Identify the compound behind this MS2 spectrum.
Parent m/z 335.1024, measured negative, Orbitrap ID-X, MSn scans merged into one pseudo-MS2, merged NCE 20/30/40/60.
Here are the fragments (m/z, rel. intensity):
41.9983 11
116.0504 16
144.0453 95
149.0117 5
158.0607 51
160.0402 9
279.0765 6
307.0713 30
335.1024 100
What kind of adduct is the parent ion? [M-H]-. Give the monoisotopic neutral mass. 336.1110. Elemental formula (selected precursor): C19H15N2O4-. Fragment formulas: 307.0713 C17H11N2O4-; 158.0607 C10H8NO-; 144.0453 C9H6NO-. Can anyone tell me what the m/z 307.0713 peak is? C17H11N2O4-. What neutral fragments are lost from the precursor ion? C2H4 (ethylene) to 307.0713. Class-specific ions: 41.9983 = cyanate. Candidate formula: C19H16N2O4. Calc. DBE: 13. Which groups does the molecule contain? amide, benzene ring, pyridine. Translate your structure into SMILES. Cn1c(=O)cc(C(=O)Nc2ccc3c(c2)OCCO3)c2ccccc21. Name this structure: CeMMEC13.
